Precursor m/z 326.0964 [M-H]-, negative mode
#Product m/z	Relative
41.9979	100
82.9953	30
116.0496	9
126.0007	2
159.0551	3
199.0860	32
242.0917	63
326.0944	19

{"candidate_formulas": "C14H21ClF3NS (+0.4 ppm), C17H17N3O2S (-1.4 ppm), C12H17F4N3OS (+2.5 ppm), C13H20ClF2NO4 (-3.7 ppm); 29 CHNOPSFCl formulas within 5 ppm", "formula": "C17H17N3O2S", "precursor_ion": "C17H16N3O2S-", "class": "Organoheterocyclic compounds > Indoles and derivatives > Indolecarboxylic acids and derivatives", "groups": "amide; benzene ring; indole; thiophene", "smiles": "c12ccccc1cc(C(=O)NCCCNC(=O)c1cccs1)[nH]2", "name": "N-{3-[(thiophen-2-ylcarbonyl)amino]propyl}-1H-indole-2-carboxamide", "instrument": "Orbitrap ID-X", "collision_energy": "NCE 30%"}
